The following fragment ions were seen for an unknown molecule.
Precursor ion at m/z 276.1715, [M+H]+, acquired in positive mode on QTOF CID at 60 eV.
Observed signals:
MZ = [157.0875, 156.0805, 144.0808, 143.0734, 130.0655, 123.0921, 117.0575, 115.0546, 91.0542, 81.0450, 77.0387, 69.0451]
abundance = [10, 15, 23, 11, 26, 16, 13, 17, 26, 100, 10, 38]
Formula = C15H21N3O2
Smiles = CC(CCn1cccn1)Nc1cc(CO)cc(CO)c1
